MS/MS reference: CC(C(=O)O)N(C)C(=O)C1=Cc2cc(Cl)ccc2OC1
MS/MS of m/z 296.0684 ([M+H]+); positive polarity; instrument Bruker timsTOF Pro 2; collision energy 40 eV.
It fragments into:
101.0400 = 3.0 C8H5+ / 102.0468 = 9.0 C8H6+ / 114.0463 = 2.4 C9H6+ / 137.0145 = 2.2 C8H6Cl+ / 149.0152 = 50.6 C9H6Cl+
165.0105 = 100.0 C9H6ClO+ / 193.0056 = 54.4 C10H6ClO2+
Collision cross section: 232.7
